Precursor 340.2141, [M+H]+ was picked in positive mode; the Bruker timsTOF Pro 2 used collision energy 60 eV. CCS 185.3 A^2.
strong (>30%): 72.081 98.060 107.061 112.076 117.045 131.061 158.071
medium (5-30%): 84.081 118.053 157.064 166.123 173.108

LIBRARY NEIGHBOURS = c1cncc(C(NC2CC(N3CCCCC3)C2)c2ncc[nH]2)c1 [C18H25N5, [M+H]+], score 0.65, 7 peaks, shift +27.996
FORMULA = C19H25N5O
PRECURSOR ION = C19H26N5O+
NAME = (1S,3R)-N-[(1H-imidazol-2-yl)(pyridin-3-yl)methyl]-3-(pyrrolidine-1-carbonyl)cyclopentan-1-amine
SMILES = c1(C(NC2CCC(C(=O)N3CCCC3)C2)c2cccnc2)ncc[nH]1
